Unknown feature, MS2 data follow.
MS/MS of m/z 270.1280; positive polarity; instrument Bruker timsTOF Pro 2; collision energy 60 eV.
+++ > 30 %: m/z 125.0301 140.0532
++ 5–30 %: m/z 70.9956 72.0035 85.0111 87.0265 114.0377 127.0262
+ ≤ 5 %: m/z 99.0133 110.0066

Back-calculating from [M+H]+, 270.1280 - 1.0073 yields a neutral mass of 269.1207 Da.
A 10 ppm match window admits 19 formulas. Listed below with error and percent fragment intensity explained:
C9H20FN3O3S -0.8 ppm, 25%
C12H19N3O2S +3.4 ppm, 97%
C7H20ClN7S +6.6 ppm, 25%
Fragment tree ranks C12H19N3O2S first (+3.4 ppm, RDBE 5).
Assign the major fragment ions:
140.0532 C7H10NS+, loss of C5H10N2O2
125.0301 C6H7NS+, loss of C6H13N2O2
114.0377 C5H8NS+, loss of C7H12N2O2
Formula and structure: C12H19N3O2S; CCc1csc(C(C)NC(=O)C(C)NC(C)=O)n1
Stereo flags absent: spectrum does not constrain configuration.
